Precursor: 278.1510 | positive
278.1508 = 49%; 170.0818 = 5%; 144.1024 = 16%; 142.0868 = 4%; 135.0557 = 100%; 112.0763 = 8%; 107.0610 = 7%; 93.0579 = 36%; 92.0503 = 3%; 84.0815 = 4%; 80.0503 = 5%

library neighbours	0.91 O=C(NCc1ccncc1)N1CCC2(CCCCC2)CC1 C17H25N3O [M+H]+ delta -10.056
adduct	[M+H]+
neutral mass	277.1426
candidate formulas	C11H20FN3O4 (-0.2 ppm), C14H19N3O3 (+3.9 ppm), C14H19F4N (-5.9 ppm), C8H20N7O2P (+7.6 ppm), C9H19F4N3O2 (+8.6 ppm); 12 CHNOPSFCl formulas within 10 ppm
formula	C14H19N3O3
fragments	170.0818 C8H12NO3+; 144.1024 C7H14NO2+; 135.0557 C7H7N2O+; 112.0763 C6H10NO+; 107.0610 C6H7N2+; 93.0579 C6H7N+; 84.0815 C5H10N+; 80.0503 C5H6N+
diagnostic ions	84.0815 = tetrahydropyridinium (piperidine type)
smiles	COC(=O)C1CCN(C(=O)NCc2ccncc2)CC1
name	methyl 1-{[(pyridin-4-yl)methyl]carbamoyl}piperidine-4-carboxylate
instrument	Bruker timsTOF Pro 2
collision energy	20/40/60 eV combined
ccs	169.6
